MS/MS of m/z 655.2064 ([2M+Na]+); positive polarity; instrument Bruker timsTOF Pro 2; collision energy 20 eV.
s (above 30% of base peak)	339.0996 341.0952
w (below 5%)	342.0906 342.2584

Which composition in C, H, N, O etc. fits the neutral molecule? C16H17ClN4O
RDBE: 10
